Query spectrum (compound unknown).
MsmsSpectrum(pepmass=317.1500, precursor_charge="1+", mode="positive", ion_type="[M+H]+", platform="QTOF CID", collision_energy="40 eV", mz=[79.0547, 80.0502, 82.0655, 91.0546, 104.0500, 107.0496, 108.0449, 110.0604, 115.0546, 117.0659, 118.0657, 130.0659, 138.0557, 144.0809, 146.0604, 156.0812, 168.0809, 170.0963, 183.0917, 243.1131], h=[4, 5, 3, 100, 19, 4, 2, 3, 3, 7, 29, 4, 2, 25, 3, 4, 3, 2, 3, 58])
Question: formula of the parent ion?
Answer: C17H21N2O4+
Question: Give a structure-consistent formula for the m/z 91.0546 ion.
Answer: C7H7+
Question: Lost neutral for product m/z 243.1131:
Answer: C3H6O2
Question: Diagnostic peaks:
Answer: 91.0546 = benzyl/tropylium
Question: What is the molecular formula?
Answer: C17H20N2O4
Question: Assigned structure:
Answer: CCOC(C(=O)N1CC(c2cc(CO)on2)C1)c1ccccc1
